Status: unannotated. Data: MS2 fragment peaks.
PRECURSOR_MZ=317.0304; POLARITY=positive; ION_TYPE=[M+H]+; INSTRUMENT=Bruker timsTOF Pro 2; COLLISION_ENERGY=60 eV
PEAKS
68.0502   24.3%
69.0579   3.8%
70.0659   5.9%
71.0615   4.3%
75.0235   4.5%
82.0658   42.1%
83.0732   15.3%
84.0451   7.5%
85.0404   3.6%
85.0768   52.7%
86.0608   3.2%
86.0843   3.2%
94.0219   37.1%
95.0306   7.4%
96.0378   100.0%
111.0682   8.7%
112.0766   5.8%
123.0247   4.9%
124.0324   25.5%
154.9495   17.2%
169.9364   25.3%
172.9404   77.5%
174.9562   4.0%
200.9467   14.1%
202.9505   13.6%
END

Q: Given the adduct [M+H]+, what is the neutral mass? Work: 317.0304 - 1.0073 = 316.0231 Da.
Elemental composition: C12H14BrFN2O2, +2.7 ppm, RDBE 6.
So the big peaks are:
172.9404 C6H3BrF+, loss of C6H12N2O2
169.9364 C6H3BrO+, loss of C6H12FN2O
124.0324 C7H5FO+, loss of C5H10BrN2O
96.0378 C6H5F+, loss of C6H10BrN2O2
94.0219 C6H3F+, loss of C6H12BrN2O2
85.0768 C4H9N2+, loss of C8H6BrFO2
82.0658 C5H8N+, loss of C7H7BrFNO2
Pieces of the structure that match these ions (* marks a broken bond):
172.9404 *c1ccc(Br)cc1F
169.9364 *Oc1ccc(Br)cc1*
124.0324 *COc1ccc(*)cc1F
96.0378 *c1ccc(*)c(F)c1
The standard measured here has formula C12H14BrFN2O2 and structure NC1CCN(C(=O)COc2ccc(Br)cc2F)C1.
